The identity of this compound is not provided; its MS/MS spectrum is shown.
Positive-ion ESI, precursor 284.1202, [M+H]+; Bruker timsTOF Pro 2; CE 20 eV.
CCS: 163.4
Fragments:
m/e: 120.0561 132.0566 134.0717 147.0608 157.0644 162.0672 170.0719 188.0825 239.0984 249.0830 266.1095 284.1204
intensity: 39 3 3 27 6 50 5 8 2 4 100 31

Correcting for [M+H]+, the parent compound comes out at 284.1202 - 1.0073 = 283.1129 Da.
10 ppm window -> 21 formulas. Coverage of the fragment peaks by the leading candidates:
C10H22ClN3O2S +2.8 ppm, 43%
C16H14FN3O +2.9 ppm, 75%
C9H22N3O3PS +3.4 ppm, 46%
C8H18FN5O3S +5.2 ppm, 44%
With C16H14FN3O, the peak at m/z 147.0608 becomes C10H8F+; with C9H22N3O3PS it stays unassigned.
Looks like C16H14FN3O is the answer: fragments fit, +2.9 ppm, RDBE 11.
Product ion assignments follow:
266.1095 C16H13FN3+, loss of water (H2O)
249.0830 C16H10FN2+, loss of H5NO
188.0825 C10H10N3O+, loss of C6H5F
162.0672 C8H8N3O+, loss of C8H7F
147.0608 C10H8F+, loss of C6H7N3O
134.0717 C7H8N3+, loss of C9H7FO
120.0561 C6H6N3+, loss of C10H9FO
Give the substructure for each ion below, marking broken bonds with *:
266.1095 *C1CC(c2ccc(F)cc2)N(c2ncccc2C#N)C1
188.0825 *C1CC(O)CN1c1ncccc1C#N
162.0672 *C(O)CN(*)c1ncccc1C#N
134.0717 *CN(*)c1ncccc1C#N
So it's N#Cc1cccnc1N1CC(O)CC1c1ccc(F)cc1, which fits C16H14FN3O.
